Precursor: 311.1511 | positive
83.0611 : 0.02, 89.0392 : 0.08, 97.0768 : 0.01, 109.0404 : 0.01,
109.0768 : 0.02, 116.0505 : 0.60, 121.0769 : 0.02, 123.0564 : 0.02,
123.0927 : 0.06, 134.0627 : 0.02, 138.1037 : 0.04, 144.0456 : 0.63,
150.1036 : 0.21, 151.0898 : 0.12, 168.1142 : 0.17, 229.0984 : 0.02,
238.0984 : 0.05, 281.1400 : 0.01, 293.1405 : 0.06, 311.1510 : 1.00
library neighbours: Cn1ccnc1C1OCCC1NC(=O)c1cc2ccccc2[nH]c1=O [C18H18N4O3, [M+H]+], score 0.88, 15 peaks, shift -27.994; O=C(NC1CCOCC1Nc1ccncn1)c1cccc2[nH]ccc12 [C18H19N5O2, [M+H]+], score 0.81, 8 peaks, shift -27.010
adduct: [M+H]+
neutral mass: 310.1430
formula: C17H18N4O2
fragments: 293.1405 C17H17N4O+, 168.1142 C8H14N3O+, 150.1036 C8H12N3+, 144.0456 C9H6NO+, 138.1037 C7H12N3+, 123.0927 C7H11N2+, 116.0505 C8H6N+
smiles: Cn1ccnc1C1OCCC1NC(=O)c1cccc2cc[nH]c12
instrument: Bruker timsTOF Pro 2
collision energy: 20/40/60 eV combined
ccs: 175.1
